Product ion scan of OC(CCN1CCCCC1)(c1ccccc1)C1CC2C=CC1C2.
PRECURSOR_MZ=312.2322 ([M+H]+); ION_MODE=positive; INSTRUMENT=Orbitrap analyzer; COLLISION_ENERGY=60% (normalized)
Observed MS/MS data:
55.0543 [4] [C4H7+]
70.0652 [7] [C4H8N+]
98.0967 [100] [C6H12N+]
